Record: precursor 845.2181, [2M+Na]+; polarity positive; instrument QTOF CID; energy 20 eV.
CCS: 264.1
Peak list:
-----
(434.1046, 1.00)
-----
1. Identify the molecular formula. C22H21NO5S
